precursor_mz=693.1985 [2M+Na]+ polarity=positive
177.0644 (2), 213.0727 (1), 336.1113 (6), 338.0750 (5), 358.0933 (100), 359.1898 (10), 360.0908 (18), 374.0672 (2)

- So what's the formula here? C16H18ClN3O3
- MS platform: Bruker timsTOF Pro 2
- CE: 20/40/60 eV combined
- Collision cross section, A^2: 249.5
